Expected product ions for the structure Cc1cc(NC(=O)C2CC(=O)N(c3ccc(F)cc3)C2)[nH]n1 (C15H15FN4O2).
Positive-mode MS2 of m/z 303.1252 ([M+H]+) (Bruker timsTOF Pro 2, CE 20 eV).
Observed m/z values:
MAJOR (> 30 %): 180.077 [C8H10N3O2+]. MODERATE (5–30 %): 124.056 [C7H7FN+] / 152.082 [C7H10N3O+] / 303.126 [C15H16FN4O2+]. MINOR (≤ 5 %): 98.072 [C4H8N3+] / 206.063 [C11H9FNO2+].
CCS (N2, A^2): 174.6
